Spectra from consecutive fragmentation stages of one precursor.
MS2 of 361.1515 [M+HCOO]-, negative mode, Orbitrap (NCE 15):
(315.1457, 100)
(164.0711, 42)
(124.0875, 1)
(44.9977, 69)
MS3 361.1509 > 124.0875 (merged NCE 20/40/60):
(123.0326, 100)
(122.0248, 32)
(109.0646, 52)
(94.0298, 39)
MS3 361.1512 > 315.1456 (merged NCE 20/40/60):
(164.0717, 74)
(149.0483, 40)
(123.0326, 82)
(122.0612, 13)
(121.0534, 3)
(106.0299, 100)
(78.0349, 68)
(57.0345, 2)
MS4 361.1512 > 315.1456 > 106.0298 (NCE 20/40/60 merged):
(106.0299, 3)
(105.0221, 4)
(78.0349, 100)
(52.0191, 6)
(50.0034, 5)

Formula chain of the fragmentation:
C17H21N4O5- -(C11H11NO5)-> C6H10N3-
C17H21N4O5- -(CH2O2)-> C16H19N4O3- -(C10H15N3O2)-> C6H4NO-
Anyone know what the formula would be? C16H20N4O3. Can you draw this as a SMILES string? C(C)c1nn(C)cc1NC(=O)Nc1ccc2c(c1)OC(C)(C)O2.
